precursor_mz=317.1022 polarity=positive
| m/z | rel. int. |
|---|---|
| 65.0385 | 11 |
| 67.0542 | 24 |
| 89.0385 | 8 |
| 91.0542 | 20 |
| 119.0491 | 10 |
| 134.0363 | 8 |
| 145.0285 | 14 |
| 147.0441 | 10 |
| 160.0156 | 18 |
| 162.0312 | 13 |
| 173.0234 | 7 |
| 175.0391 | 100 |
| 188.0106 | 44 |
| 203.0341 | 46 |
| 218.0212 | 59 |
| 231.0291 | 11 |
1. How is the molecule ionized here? [M+H]+
2. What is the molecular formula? C17H16O6
3. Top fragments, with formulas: 231.0291 C12H7O5+; 218.0212 C11H6O5+; 203.0341 C11H7O4+; 188.0106 C10H4O4+; 175.0391 C10H7O3+; 173.0234 C10H5O3+; 67.0542 C5H7+; 65.0385 C5H5+
4. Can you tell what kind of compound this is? Phenylpropanoids and polyketides > Coumarins and derivatives > Furanocoumarins
5. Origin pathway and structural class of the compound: Shikimates and Phenylpropanoids; Coumarins; Furocoumarins
6. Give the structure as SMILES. c1cc2c(OC)c3ccc(=O)oc3c(OCC3OC3(C)C)c2o1
7. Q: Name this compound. Byakangelicol
8. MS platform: Orbitrap ID-X
9. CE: 60% (normalized)
